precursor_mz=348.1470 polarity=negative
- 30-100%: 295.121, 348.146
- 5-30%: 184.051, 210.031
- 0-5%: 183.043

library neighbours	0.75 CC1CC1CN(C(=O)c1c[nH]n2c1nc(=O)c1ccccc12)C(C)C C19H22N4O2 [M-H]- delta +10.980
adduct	[M-H]-
candidate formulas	C19H19N5O2 (+1.2 ppm), C15H27NO6S (-4.7 ppm), C11H23F4N5OS (-4.8 ppm), C11H20FN7O5 (+9.4 ppm), C16H20F5N3 (-9.9 ppm); 54 CHNOPSFCl formulas within 10 ppm
formula	C19H19N5O2
fragments	295.121 C16H15N4O2-, 210.031 C11H4N3O2-, 184.051 C10H6N3O-
smiles	CC(C1CC1)N(CCC#N)C(=O)c1c[nH]n2c1nc(=O)c1ccccc12
name	N-(2-cyanoethyl)-N-(1-cyclopropylethyl)-5-oxo-1H,5H-pyrazolo[1,5-a]quinazoline-3-carboxamide
instrument	Bruker timsTOF Pro 2
collision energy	20/40/60 eV combined
ccs	182.3
